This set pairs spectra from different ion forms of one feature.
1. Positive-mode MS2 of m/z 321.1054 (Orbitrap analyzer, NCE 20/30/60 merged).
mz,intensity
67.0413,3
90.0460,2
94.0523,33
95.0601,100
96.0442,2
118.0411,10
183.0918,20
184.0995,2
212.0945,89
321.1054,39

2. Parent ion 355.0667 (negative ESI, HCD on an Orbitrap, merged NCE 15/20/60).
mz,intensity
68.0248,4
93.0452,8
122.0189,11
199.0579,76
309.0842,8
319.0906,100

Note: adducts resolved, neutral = 320.0981 from 321.1054 as [M+H]+; 320.0973 from 355.0667 as [M+Cl]-.
Formula: C19H16N2OS
Fragments: from the [M+Cl]- precursor, 319.0906 C19H15N2OS-; 199.0579 C13H11S-; 122.0189 C7H6S-; 93.0452 C5H5N2-
Smiles: O=C(Nc1ccncc1)C(Sc1ccccc1)c1ccccc1
